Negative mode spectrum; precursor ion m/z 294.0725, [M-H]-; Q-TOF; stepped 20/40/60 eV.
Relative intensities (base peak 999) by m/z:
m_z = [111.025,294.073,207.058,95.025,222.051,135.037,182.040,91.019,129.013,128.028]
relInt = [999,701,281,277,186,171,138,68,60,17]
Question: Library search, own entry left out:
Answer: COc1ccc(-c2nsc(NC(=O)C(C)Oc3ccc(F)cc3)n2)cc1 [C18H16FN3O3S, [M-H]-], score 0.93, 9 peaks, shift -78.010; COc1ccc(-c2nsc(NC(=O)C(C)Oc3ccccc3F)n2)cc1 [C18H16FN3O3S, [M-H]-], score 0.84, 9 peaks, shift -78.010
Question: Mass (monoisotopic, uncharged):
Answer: 295.0791
Question: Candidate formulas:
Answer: C13H14FN3O2S (+2.4 ppm), C11H16F2NO4P (+4.3 ppm), C13H17N3OS2 (-5.2 ppm); 41 CHNOPSFCl formulas within 10 ppm
Question: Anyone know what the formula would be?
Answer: C13H14FN3O2S
Question: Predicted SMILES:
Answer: CCc1nnc(NC(=O)C(C)Oc2ccc(F)cc2)s1
Question: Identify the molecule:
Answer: N-(5-ethyl-1,3,4-thiadiazol-2-yl)-2-(4-fluorophenoxy)propanamide
